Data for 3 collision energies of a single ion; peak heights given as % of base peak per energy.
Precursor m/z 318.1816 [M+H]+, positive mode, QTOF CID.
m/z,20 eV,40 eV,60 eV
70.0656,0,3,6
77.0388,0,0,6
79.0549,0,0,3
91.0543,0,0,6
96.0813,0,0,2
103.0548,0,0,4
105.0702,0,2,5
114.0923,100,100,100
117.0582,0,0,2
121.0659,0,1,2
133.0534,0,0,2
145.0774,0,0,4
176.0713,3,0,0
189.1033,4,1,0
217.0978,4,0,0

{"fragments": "114.0923 C6H12NO+", "formula": "C17H23N3O3", "smiles": "Cc1cc(C)cc(OCc2noc(CN(CCO)C3CC3)n2)c1"}
